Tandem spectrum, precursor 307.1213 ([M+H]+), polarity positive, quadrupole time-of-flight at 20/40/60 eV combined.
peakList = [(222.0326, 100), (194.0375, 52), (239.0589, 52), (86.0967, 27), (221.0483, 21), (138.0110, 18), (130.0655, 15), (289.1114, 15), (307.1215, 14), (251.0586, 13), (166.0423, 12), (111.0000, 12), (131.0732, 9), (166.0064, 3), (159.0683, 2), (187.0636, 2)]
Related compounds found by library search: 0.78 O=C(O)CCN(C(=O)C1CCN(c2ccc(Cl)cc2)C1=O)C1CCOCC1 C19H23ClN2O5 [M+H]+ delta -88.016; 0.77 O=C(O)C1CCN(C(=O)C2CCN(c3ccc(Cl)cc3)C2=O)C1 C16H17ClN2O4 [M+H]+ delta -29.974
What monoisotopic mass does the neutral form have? 306.1135
Which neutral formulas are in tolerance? C16H19ClN2O2 (+1.7 ppm), C13H23Cl2F3 (+3.7 ppm), C10H14N10S (+5.4 ppm), C11H21F3O4S (+9.0 ppm); 45 CHNOPSFCl formulas within 10 ppm
Based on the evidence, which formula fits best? C16H19ClN2O2
Formula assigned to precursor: C16H20ClN2O2+
What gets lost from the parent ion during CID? H2O (water) to 289.1114
Best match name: 1-(3-chlorophenyl)-N-[(1S)-2,2-dimethylcyclopropyl]-2-oxopyrrolidine-3-carboxamide
Any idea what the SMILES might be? CC1(C)CC1NC(=O)C1CCN(c2cccc(Cl)c2)C1=O
